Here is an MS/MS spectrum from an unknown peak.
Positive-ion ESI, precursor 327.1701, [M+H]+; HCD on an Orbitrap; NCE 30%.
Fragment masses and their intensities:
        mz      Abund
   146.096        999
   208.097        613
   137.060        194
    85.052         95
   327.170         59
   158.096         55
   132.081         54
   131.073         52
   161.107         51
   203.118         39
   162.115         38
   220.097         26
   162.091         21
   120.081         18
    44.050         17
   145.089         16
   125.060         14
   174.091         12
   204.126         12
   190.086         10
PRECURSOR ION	C19H23N2O3+
FORMULA	C19H22N2O3
SMILES	COc1cccc(OCC(=O)N2CCN(C)c3ccccc3C2)c1
